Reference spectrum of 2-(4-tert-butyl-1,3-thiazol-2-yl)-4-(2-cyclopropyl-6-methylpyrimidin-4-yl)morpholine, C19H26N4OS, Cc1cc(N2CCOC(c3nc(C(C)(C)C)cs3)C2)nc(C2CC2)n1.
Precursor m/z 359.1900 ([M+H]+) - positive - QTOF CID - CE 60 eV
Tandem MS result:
tall, >30%: m/z 162.1038 [C9H12N3+] 218.1300 [C12H16N3O+] 343.1598 [C18H23N4OS+]
medium, 5-30%: m/z 133.0765 [C8H9N2+] 166.0693 [C9H12NS+] 174.1033 [C10H12N3+] 176.0827 [C9H10N3O+] 176.1191 [C10H14N3+] 190.0984 [C10H12N3O+] 272.1228 [C15H18N3S+] 299.1337 [C16H19N4S+] 329.1446 [C17H21N4OS+]
CCS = 184.5
